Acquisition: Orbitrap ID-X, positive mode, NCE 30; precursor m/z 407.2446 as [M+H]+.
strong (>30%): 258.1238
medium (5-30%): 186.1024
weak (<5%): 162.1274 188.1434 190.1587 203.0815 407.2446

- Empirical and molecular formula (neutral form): C24H30N4O2
- Please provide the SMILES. CCCCN(CCCNc1nc(C(=O)OCC)nc2ccccc12)c1ccccc1
